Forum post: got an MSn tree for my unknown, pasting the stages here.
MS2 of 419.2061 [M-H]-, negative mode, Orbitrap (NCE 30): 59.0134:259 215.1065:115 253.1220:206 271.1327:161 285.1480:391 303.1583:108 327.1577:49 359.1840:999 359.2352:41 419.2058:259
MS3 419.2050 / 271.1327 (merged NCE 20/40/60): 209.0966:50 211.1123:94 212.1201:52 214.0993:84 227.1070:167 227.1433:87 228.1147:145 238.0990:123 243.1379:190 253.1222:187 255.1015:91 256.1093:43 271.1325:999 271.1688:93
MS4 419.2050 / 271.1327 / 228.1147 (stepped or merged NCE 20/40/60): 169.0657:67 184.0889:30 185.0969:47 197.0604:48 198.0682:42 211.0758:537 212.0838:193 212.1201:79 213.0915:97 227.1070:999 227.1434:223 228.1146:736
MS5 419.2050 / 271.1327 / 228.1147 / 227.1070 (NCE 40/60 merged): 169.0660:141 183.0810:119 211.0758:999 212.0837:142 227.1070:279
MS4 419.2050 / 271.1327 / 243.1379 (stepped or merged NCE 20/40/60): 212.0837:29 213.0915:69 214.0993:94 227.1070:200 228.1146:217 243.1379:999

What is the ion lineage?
C23H31O7-, minus C6H12O4 gives C17H19O3-, minus C2H3O gives C15H16O2-, minus H gives C15H15O2-
C23H31O7-, minus C6H12O4 gives C17H19O3-, minus CO gives C16H19O2-
Q: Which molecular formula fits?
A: C23H32O7
Q: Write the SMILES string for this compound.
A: c12c(O)cc(C(C)C)cc1C(O)C(OC(C)=O)C1C(C)(C(=O)OC)CCC(O)C21C
Q: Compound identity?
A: Methyl 6-(acetyloxy)-1,7,11-trihydroxyabieta-8(14),9(11),12-trien-18-oate
